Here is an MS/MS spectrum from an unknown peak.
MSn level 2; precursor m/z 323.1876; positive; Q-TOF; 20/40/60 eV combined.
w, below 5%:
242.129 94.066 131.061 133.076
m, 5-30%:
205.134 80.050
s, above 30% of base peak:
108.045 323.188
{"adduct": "[M+H]+", "formula": "C19H22N4O", "smiles": "Cn1cccc1C(=O)N1CCCC(Cn2cnc3ccccc32)C1"}
